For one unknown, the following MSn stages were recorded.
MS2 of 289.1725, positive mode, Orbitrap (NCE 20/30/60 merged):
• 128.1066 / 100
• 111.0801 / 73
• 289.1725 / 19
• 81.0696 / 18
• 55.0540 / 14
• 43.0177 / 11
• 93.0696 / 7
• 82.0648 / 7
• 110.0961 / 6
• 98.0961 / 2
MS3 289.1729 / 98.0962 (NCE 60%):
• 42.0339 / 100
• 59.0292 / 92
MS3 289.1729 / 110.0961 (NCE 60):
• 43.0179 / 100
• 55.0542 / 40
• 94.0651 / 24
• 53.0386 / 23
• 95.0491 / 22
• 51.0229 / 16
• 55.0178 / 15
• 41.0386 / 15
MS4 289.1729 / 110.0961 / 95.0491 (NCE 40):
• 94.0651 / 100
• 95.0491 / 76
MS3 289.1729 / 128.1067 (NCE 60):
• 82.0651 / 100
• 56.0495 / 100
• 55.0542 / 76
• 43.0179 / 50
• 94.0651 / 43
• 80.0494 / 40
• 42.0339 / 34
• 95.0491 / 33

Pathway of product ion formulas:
C14H23F2N2O2+, minus C8H11F2NO2 gives C6H12N+
C14H23F2N2O2+, minus C7H11F2NO2 gives C7H12N+
C14H23F2N2O2+, minus C7H9F2NO gives C7H14NO+
Q: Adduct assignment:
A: [M+H]+
Q: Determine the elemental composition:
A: C14H22F2N2O2
Q: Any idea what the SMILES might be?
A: C1CC(F)(F)CCC1NC(=O)NC1CC12CCOCC2
